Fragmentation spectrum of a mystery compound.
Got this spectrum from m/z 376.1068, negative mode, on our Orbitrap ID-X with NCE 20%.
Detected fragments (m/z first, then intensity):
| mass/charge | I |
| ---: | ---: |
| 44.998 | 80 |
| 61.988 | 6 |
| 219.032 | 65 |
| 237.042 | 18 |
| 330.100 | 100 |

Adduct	[M+HCOO]-
Formula	C17H18ClN3O2
Smiles	O=C(Cn1cnc(-c2ccc(Cl)cc2)cc1=O)NC1CCCC1
